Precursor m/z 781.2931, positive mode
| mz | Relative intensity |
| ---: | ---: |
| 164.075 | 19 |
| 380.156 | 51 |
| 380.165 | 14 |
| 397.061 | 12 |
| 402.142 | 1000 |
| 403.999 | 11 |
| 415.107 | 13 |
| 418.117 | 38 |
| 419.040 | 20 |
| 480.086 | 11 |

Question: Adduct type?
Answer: [2M+Na]+
Question: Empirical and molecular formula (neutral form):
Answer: C21H21N3O4
Question: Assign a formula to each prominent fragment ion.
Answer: 402.142 C21H21N3NaO4+
Question: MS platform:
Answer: Bruker timsTOF Pro 2
Question: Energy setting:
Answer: 20 eV
Question: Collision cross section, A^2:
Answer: 260.7
